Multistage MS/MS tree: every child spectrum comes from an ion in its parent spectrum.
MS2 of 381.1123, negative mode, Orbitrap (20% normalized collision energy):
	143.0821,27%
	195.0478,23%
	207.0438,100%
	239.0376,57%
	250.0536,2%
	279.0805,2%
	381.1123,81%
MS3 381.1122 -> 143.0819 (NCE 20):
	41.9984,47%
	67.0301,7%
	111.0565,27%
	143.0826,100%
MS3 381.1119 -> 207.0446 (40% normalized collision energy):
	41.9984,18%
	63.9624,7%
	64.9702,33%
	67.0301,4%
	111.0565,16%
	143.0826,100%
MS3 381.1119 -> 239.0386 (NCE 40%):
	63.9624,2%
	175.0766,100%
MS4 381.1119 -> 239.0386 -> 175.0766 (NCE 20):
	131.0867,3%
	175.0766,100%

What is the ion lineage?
C17H21N2O6S- -(C11H10O4S)-> C6H11N2O2-
C17H21N2O6S- -(C11H10O2)-> C6H11N2O4S-
C17H21N2O6S- -(C6H10N2O2)-> C11H11O4S- -(O2S)-> C11H11O2-
The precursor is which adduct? [M-H]-
What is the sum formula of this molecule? C17H22N2O6S
Give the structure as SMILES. C(COC)N1CN(S(=O)(=O)c2cc(C(=O)O)cc3c2CCCC3)CC1=O
